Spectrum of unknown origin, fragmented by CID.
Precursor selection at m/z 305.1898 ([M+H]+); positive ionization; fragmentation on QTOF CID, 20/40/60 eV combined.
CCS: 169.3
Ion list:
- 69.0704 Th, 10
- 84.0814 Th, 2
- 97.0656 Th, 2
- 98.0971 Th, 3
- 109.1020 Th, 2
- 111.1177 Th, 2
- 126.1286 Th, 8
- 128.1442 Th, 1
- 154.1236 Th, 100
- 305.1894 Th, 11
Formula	C14H28N2O3S
Smiles	CCS(=O)(=O)CC(C)NC(=O)N1CC(C)CCCC1C
Name	N-[1-(ethanesulfonyl)propan-2-yl]-2,6-dimethylazepane-1-carboxamide
